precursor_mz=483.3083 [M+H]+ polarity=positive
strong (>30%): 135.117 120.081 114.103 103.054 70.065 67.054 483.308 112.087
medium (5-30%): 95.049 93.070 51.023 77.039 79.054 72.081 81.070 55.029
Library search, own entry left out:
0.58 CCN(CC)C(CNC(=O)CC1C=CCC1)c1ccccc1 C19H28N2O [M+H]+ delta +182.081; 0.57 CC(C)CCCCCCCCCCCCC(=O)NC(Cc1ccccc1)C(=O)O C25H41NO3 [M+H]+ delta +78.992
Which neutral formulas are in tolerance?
C23H47FN2O3S2 (-0.4 ppm), C26H38N6O3 (+1.0 ppm), C24H40F2N6S (+1.5 ppm); 48 CHNOPSFCl formulas within 5 ppm
Best-fit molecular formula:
C26H38N6O3
Precursor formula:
C26H39N6O3+
What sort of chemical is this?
Carboxylic acids and derivatives / Amino acids, peptides, and analogues
Which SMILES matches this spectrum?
NC(=O)C(Cc1ccccc1)NC(=O)C(CCCN=C(N)N)NC(=O)C12CC3CC(CC(C3)C1)C2
Which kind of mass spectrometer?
Orbitrap ID-X, MSn scans merged into one pseudo-MS2
CE:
NCE 20/40/45/60 merged
